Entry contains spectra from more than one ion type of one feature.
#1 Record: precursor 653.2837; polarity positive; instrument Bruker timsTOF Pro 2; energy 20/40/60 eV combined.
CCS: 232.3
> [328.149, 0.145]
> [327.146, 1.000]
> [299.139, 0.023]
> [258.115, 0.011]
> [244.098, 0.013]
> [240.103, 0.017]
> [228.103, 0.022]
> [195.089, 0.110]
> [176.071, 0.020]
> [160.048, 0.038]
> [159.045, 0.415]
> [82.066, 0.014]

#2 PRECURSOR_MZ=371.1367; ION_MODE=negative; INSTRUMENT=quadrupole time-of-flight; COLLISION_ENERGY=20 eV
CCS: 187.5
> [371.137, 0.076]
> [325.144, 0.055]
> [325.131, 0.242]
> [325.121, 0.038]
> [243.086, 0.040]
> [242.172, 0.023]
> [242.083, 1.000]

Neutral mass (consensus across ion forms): 326.1382 from 653.2837 as [2M+H]+, 326.1385 from 371.1367 as [M+HCOO]-
1. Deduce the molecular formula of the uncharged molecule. C17H18N4O3
2. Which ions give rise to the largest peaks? from the [M+HCOO]- precursor, 325.131 C17H17N4O3-, 242.083 C14H12NO3-
3. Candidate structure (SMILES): Cc1c(C(=O)N2CCC(O)(Cn3ccnn3)C2)oc2ccccc12
4. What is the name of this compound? 1-(3-methyl-1-benzofuran-2-carbonyl)-3-[(1H-1,2,3-triazol-1-yl)methyl]pyrrolidin-3-ol
